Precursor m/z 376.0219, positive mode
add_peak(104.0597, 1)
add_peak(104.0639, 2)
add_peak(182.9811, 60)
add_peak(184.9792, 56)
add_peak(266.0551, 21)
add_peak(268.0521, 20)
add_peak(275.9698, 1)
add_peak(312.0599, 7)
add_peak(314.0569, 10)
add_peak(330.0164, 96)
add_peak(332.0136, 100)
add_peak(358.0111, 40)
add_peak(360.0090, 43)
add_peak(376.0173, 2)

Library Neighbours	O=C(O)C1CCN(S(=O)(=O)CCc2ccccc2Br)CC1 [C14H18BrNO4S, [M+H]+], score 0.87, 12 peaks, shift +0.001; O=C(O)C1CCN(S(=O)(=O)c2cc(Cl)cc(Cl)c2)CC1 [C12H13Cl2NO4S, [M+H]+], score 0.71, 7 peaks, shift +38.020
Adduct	[M+H]+
Neutral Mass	375.0140
Formula	C14H18BrNO4S
Precursor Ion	C14H19BrNO4S+
Smiles	O=C(O)C1CCCN(S(=O)(=O)CCc2ccccc2Br)C1
Instrument	Bruker timsTOF Pro 2
Collision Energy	20 eV
Ccs	165.9
